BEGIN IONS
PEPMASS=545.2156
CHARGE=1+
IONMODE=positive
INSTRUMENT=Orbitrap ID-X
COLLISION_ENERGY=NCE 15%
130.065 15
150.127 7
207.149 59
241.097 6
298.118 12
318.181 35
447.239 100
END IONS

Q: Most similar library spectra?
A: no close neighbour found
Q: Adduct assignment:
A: [M+H]+
Q: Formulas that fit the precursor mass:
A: C19H37ClN6O8S (+0.2 ppm), C29H38ClN2O2PS (+0.6 ppm), C26H33N4O7P (-0.7 ppm); 253 CHNOPSFCl formulas within 5 ppm
Q: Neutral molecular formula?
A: C26H33N4O7P
Q: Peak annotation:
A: 447.239 C26H31N4O3+; 318.181 C17H24N3O3+; 298.118 C16H16N3O3+; 241.097 C14H13N2O2+; 207.149 C12H19N2O+; 150.127 C10H16N+; 130.065 C9H8N+
Q: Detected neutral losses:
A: H3O4P (phosphoric acid) to 447.239
Q: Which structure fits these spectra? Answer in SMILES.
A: O=C(CNC(=O)C(COP(=O)(O)O)NC(=O)CCc1c[nH]c2ccccc12)NCCCCc1ccccc1
Q: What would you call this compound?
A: BRCA1-IN-2
